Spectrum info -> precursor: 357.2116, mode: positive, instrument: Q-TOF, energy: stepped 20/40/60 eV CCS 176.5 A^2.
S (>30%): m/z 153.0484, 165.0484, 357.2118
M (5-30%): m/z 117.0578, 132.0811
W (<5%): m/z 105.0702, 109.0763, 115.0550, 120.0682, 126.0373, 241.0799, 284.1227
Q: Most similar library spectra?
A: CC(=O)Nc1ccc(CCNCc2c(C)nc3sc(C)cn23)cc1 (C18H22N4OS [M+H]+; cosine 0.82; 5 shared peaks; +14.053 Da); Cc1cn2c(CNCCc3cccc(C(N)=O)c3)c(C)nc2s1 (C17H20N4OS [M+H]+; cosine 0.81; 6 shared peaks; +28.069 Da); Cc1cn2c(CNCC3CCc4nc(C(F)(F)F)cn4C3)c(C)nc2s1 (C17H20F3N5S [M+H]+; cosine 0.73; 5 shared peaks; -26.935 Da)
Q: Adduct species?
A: [M+H]+
Q: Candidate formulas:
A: C20H28N4S (+2.4 ppm), C19H30ClFN2O (+3.5 ppm), C22H29ClN2 (+6.7 ppm), C16H30F2O6 (+9.2 ppm); 42 CHNOPSFCl formulas within 10 ppm
Q: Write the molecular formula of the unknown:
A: C20H28N4S
Q: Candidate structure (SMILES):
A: CCN(CC)Cc1ccc(CNCc2c(C)nc3sc(C)cn23)cc1
